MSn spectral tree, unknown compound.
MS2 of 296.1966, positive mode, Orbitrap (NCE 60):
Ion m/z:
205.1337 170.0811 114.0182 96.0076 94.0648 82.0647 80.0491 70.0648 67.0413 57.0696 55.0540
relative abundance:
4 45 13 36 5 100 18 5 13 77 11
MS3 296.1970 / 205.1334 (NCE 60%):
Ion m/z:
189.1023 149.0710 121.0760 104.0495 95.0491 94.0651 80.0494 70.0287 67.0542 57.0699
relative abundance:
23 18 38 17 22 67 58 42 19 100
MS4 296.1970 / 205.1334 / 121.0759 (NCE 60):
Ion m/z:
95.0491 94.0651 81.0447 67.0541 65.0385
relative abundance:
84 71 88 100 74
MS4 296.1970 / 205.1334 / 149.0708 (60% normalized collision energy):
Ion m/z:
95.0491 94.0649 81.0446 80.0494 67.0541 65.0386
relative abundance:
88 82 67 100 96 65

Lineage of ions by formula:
C15H26N3O3+, minus C3H9NO2 gives C12H17N2O+, minus C5H8O gives C7H9N2+
C15H26N3O3+, minus C3H9NO2 gives C12H17N2O+, minus C4H8 gives C8H9N2O+
Adduct	[M+H]+
Formula	C15H25N3O3
Smiles	C(C)(C)(C)c1nc(C(=O)N2CC(CN)C(OCC)C2)co1
